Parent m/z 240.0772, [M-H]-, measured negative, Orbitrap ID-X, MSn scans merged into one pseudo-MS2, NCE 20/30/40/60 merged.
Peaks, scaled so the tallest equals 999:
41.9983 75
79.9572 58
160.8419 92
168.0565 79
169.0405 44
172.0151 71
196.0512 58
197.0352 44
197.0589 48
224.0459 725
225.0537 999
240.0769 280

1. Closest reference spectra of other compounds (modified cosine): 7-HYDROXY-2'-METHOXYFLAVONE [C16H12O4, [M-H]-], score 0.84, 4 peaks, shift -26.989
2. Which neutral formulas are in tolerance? C10H15ClF3N (-0.1 ppm), C8H12ClN7 (+0.9 ppm), C13H11N3O2 (-2.7 ppm), C8H11F4N3O (+2.7 ppm), C5H13ClFN7O (-3.9 ppm)
3. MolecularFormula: C13H11N3O2
4. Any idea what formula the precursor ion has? C13H10N3O2-
5. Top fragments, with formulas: 225.0537 C12H7N3O2-; 224.0459 C12H6N3O2-; 197.0589 C11H7N3O-; 196.0512 C11H6N3O-; 168.0565 C10H6N3-; 41.9983 CNO-
6. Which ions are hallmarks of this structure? 41.9983 = cyanate
7. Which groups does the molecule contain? lactam, methoxy, benzene ring, imidazole
8. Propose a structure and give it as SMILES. COc1ccc2c(c1)C(=Cc1cnc[nH]1)C(=O)N2
